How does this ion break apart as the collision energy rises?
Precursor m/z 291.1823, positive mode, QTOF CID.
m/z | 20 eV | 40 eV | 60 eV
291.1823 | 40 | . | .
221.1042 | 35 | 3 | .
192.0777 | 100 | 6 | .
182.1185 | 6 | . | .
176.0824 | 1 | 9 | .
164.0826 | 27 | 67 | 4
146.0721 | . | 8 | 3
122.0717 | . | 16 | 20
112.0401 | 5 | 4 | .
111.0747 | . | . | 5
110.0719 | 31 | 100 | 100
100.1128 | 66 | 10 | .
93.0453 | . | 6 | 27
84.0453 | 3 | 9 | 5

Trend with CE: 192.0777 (C9H10N3O2+) dominant early, 110.0719 (C5H8N3+) dominant late.
Question: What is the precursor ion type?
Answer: [M+H]+
Question: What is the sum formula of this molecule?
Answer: C15H22N4O2
Question: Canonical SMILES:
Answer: CCC(CC)N1CC(C(=O)Nc2nccc(C)n2)CC1=O
